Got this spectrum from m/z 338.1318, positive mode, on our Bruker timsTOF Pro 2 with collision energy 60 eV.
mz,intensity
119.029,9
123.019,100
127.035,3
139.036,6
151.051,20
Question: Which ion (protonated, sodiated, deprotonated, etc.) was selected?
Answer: [M+H]+
Question: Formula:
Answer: C16H17F2N3O3
Question: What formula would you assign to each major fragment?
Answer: 139.036 C8H5F2+, 127.035 C7H5F2+, 123.019 C5H3N2O2+, 119.029 C8H4F+
Question: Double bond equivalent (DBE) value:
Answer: 9
Question: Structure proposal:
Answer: COCC(NC(=O)c1cnn2c1OCCC2)c1ccc(F)c(F)c1
Question: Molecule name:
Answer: N-[1-(3,4-difluorophenyl)-2-methoxyethyl]-5H,6H,7H-pyrazolo[3,2-b][1,3]oxazine-3-carboxamide
